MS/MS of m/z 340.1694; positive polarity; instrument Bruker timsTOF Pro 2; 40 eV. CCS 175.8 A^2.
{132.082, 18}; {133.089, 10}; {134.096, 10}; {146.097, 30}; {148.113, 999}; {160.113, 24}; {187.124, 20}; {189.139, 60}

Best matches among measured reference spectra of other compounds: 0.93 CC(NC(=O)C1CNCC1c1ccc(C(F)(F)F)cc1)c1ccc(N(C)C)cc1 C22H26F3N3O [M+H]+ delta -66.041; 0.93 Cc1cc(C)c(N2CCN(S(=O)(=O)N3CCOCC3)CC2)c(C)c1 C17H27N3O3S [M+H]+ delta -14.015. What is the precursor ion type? [M+H]+. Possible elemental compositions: C9H25N9OS2 (-0.7 ppm), C16H25N3O3S (+1.4 ppm), C18H26ClNO3 (+5.9 ppm); 41 CHNOPSFCl formulas within 10 ppm. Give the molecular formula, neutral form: C16H25N3O3S. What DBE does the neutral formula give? 6. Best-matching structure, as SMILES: Cc1cccc(C)c1N1CCN(S(=O)(=O)N2CCOCC2)CC1. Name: 4-{[4-(2,6-dimethylphenyl)piperazin-1-yl]sulfonyl}morpholine.
